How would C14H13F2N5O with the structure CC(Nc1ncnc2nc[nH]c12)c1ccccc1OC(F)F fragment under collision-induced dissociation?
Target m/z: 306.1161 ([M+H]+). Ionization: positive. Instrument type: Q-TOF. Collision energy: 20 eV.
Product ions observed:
131.0503|9.5 = C9H7O+
136.0625|70.6
151.0564|2.9 = C9H8FO+
166.0532|5.4
171.0625|25.0 = C9H9F2O+
238.1098|2.2
266.1046|8.1 = C14H12N5O+
286.1110|4.6 = C14H13FN5O+
306.1168|100.0 = C14H14F2N5O+
